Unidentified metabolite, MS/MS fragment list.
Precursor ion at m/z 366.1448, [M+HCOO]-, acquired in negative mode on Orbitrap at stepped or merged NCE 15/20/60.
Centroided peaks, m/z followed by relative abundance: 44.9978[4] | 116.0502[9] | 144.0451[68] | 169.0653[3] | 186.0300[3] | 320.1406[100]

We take [M+HCOO]-, so the intact neutral weighs 366.1448 - 44.9982 = 321.1466 Da.
Against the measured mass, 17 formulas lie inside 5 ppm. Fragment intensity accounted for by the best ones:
C9H17F2N9O2 -2.3 ppm, 62%
C19H19N3O2 -3.5 ppm, 100%
C10H21FN7O2P -3.9 ppm, 62%
In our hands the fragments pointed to C19H19N3O2: -3.5 ppm, RDBE 12.
Fragment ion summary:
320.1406 C19H18N3O2-, loss of formic acid from the adduct (CH2O2)
144.0451 C9H6NO-, loss of C11H14N2O3
116.0502 C8H6N-, loss of C12H14N2O4
Correct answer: c1cccc2c(C(=O)NCCN(C)c3ccccc3)cc(=O)[nH]c12 with formula C19H19N3O2
